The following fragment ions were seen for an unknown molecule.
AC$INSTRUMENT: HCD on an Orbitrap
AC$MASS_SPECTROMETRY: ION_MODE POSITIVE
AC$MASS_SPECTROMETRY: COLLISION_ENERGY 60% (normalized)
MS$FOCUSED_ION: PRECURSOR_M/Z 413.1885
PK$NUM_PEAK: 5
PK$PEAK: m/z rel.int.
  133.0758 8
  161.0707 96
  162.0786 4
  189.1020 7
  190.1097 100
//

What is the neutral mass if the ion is [M+H]+? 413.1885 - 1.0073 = 412.1812 Da.
67 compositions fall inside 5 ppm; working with C23H28N2O3S (-2.0 ppm; RDBE 11).
Product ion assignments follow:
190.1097 C11H14N2O+, loss of C12H15O2S
189.1020 C11H13N2O+, loss of C12H16O2S
162.0786 C9H10N2O+, loss of C14H19O2S
161.0707 C9H9N2O+, loss of C14H20O2S
133.0758 C8H9N2+, loss of C15H20O3S
Fragment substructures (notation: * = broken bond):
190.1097 *Nc1ccc2c(c1)CCC(=O)N2CC
189.1020 *Nc1ccc2c(c1)CCC(=O)N2CC
162.0786 *Nc1ccc2c(c1)CCC(=O)N2*
161.0707 *Nc1ccc2c(c1)CCC(=O)N2*
Here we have 4-CYCLOHEXYL-N-(1-ETHYL-2-OXO-1,2,3,4-TETRAHYDROQUINOLIN-6-YL)BENZENE-1-SULFONAMIDE, C23H28N2O3S, whose SMILES is CCN1C(=O)CCc2cc(NS(=O)(=O)c3ccc(C4CCCCC4)cc3)ccc21.
